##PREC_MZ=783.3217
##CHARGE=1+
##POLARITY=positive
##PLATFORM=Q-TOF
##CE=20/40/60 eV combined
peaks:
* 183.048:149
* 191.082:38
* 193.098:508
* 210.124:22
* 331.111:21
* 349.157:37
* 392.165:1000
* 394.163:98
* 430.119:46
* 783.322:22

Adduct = [2M+H]+
Formula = C19H25N3O4S
Fragments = 193.098 C10H13N2O2+, 191.082 C10H11N2O2+
Smiles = N(Cc1ccc(C)c(S(C)(=O)=O)c1)C(=O)c1nn(C)c2c1CC(C)OC2C
